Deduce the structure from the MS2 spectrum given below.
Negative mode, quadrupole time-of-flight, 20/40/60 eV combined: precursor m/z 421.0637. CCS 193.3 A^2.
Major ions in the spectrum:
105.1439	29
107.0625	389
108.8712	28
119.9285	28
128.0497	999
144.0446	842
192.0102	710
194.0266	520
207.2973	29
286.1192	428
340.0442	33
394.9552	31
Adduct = [M+HCOO]-
Formula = C18H17ClN2O3S
Groups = alcohol; sulfonamide; benzene ring; pyridine; aryl chloride
Smiles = CN(C(CO)c1ccc(Cl)cc1)S(=O)(=O)c1cccc2cnccc12
